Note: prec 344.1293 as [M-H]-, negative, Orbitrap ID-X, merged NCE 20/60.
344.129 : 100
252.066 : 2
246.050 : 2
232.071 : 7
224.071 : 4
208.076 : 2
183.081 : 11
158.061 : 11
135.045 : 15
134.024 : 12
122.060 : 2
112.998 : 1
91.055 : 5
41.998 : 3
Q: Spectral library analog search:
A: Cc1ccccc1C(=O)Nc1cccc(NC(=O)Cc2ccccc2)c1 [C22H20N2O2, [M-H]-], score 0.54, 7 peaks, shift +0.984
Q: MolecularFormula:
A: C22H19NO3
Q: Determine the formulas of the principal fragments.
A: 183.081 C13H11O-, 135.045 C8H7O2-, 134.024 C7H4NO2-
Q: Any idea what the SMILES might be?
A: Cc1cccc(C(=O)Nc2cccc(OC(=O)c3cccc(C)c3)c2)c1
